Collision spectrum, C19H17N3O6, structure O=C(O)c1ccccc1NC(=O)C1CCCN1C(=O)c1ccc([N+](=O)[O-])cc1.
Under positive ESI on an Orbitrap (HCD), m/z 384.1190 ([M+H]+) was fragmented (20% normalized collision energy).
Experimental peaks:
150.019,8 | 188.071,25 | 219.077,100 | 220.098,15 | 247.072,12
